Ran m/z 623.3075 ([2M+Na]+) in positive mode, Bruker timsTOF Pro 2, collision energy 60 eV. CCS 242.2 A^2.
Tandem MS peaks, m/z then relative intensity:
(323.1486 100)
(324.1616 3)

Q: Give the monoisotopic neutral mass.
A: 300.1586
Q: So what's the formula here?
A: C16H20N4O2
